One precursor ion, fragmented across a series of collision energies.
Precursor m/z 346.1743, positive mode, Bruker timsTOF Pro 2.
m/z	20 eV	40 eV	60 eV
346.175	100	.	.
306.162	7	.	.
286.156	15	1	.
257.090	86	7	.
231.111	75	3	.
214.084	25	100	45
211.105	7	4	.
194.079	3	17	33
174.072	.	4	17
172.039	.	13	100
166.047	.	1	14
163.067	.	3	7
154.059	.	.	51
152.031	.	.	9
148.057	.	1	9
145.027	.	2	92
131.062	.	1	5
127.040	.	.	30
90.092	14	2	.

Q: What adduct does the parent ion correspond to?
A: [M+H]+
Q: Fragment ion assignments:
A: 286.156 C16H20N3O2+; 257.090 C12H12F3N2O+; 231.111 C11H14F3N2+; 214.084 C11H11F3N+; 166.047 C9H6F2N+; 145.027 C7H4F3+; 90.092 C4H12NO+
Q: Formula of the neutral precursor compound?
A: C16H22F3N3O2
Q: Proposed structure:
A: CCC(CO)NC(=O)NC1CCN(c2ccccc2C(F)(F)F)C1
